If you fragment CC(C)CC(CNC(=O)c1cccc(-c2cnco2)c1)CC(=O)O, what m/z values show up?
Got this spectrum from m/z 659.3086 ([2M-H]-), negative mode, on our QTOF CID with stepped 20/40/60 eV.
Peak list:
above 30% of base peak: 329.151. 5-30%: 144.047	285.162. below 5%: 187.050	311.140.
CCS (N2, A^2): 253.8
